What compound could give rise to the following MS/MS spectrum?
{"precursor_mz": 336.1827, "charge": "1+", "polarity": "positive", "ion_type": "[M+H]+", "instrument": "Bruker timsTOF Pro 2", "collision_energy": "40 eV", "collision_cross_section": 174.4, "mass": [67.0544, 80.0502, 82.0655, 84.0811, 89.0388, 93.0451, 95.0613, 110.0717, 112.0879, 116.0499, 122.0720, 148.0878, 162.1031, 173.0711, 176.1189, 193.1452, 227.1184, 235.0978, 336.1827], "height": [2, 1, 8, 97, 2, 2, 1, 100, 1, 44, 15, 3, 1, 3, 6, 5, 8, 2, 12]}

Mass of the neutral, [M+H]+ basis: 336.1827 - 1.0073 = 335.1754 Da
Candidates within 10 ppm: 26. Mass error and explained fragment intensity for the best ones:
C16H22FN5O2 -1.0 ppm, 99%
C19H21N5O +2.4 ppm, 100%
C17H26N3O2P -2.5 ppm, 100%
C16H25N5OS -7.6 ppm, 99%
Equal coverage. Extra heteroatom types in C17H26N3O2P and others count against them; C19H21N5O stands (+2.4 ppm, RDBE 12).
Peak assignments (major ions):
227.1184 C14H15N2O+, loss of C5H7N3
193.1452 C10H17N4+, loss of C9H5NO
176.1189 C10H14N3+, loss of C9H8N2O
148.0878 C8H10N3+, loss of C11H12N2O
122.0720 C6H8N3+, loss of C13H14N2O
116.0499 C8H6N+, loss of C11H16N4O
110.0717 C5H8N3+, loss of C14H14N2O
84.0811 C5H10N+, loss of C14H12N4O; tetrahydropyridinium (piperidine type)
82.0655 C5H8N+, loss of C14H14N4O
Substructure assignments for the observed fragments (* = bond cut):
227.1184 *C1CCN(C(=O)Cc2ccc(C#N)cc2)CC1
193.1452 *N1CCC(Nc2ccc(C)nn2)CC1
176.1189 *CCC(CC*)Nc1ccc(C)nn1
122.0720 *C(*)Nc1ccc(C)nn1
The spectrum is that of 4-(2-{4-[(6-methylpyridazin-3-yl)amino]piperidin-1-yl}-2-oxoethyl)benzonitrile, C19H21N5O, SMILES C1CN(C(=O)Cc2ccc(C#N)cc2)CCC1Nc1ccc(C)nn1.
